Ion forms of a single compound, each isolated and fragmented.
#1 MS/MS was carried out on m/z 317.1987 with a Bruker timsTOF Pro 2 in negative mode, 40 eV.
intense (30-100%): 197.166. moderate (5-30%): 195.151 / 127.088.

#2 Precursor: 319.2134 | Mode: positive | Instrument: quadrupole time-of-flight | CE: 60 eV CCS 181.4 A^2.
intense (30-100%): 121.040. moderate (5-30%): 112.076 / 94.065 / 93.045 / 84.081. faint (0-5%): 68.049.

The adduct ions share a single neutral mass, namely 318.2060 from 317.1987 as [M-H]-; 318.2061 from 319.2134 as [M+H]+.
FORMULA: C17H26N4O2
FRAGMENTS: from the [M-H]- precursor, 197.166 C11H21N2O-; 195.151 C11H19N2O-; 127.088 C6H11N2O-
NAME: N4-(3-methylbutan-2-yl)-N1-(pyridin-4-yl)piperidine-1,4-dicarboxamide
SMILES: CC(C)C(C)NC(=O)C1CCN(C(=O)Nc2ccncc2)CC1
